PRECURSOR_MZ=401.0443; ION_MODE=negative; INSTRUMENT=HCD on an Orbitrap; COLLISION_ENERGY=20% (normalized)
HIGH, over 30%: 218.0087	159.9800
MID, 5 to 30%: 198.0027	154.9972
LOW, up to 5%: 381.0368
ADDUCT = [M-H]-
NEUTRAL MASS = 402.0520
CANDIDATE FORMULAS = C16H16F2N2O4S2 (-0.9 ppm), C10H17F2N6O3PS2 (+1.6 ppm), C14H16ClFN6OS2 (+4.0 ppm), C11H19N2O10PS (+4.4 ppm); 128 CHNOPSFCl formulas within 5 ppm
FORMULA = C16H16F2N2O4S2
FRAGMENTS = 218.0087 C8H6F2NO2S-; 198.0027 C8H5FNO2S-; 159.9800 C6H2F2OS-; 154.9972 C7H4FOS-
SMILES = NC(=O)COc1c(F)cc(SCCNS(=O)(=O)c2ccccc2)cc1F
NAME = PEPA
